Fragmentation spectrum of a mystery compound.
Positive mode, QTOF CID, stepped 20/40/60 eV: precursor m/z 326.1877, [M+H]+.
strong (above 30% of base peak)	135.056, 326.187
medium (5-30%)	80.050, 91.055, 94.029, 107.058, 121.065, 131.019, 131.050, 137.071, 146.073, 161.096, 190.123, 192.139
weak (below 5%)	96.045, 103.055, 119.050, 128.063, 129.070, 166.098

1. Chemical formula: C19H23N3O2
2. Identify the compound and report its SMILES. COc1cccc(C2CC(N(C)C(=O)c3cnc(C)nc3C)C2)c1
